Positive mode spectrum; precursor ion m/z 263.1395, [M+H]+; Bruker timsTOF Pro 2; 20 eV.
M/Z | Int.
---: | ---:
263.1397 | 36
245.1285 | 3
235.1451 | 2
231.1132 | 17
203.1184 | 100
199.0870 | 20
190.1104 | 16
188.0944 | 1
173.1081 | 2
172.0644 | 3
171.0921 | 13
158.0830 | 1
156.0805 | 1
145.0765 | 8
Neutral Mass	262.1317
Precursor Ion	C14H19N2O3+
Fragments	231.1132 C13H15N2O2+, 203.1184 C12H15N2O+, 199.0870 C12H11N2O+, 190.1104 C11H14N2O+, 171.0921 C11H11N2+
Neutral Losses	CH4O (methanol) to 231.1132
Formula	C14H18N2O3
Rdbe	7
Groups	amide, methoxy, benzene ring, indole
Smiles	COCCn1ccc2cc(NC(=O)COC)ccc21
